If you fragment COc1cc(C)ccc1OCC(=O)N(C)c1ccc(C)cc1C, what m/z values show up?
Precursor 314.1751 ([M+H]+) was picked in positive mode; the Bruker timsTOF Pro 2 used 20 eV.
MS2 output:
# medium
134.097 [C9H12N+] 136.113 [C9H14N+] 148.113 [C10H14N+] 162.092 [C10H12NO+] 177.115 [C11H15NO+]
# strong
151.076 [C9H11O2+] 176.108 [C11H14NO+] 314.176 [C19H24NO3+]
CCS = 177.7
